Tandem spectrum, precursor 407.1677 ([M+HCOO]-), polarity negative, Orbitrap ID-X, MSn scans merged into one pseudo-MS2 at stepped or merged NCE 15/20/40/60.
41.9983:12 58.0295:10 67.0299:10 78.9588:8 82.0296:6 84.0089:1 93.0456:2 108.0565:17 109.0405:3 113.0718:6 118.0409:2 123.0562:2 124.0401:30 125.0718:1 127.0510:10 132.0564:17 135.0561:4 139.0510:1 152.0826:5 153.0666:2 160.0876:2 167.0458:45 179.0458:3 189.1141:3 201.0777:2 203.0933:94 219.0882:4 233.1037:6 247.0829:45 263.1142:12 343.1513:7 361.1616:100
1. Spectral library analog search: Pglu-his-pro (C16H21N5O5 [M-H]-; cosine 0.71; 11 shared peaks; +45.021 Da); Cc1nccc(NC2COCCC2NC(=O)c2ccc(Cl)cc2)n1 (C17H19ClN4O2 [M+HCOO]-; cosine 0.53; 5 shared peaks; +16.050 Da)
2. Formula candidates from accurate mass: C12H27FN2O9 (-1.6 ppm), C16H22N6O4 (-2.1 ppm), C15H30Cl2F2N2O (-2.3 ppm); 33 CHNOPSFCl formulas within 5 ppm
3. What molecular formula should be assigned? C16H22N6O4
4. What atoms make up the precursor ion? C17H23N6O6-
5. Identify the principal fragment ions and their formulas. 361.1616 C16H21N6O4-; 247.0829 C11H11N4O3-; 203.0933 C10H11N4O-; 167.0458 C7H7N2O3-; 132.0564 C7H6N3-; 124.0401 C6H6NO2-; 108.0565 C5H6N3-; 41.9983 CNO-
6. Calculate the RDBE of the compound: 9
7. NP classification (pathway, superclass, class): Amino acids and Peptides > Small peptides > Tripeptides
8. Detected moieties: amide, lactam, pyrrolidine, imidazole
9. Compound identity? protirelin
10. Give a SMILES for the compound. NC(=O)C1CCCN1C(=O)C(Cc1cnc[nH]1)NC(=O)C1CCC(=O)N1
11. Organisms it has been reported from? Homo sapiens
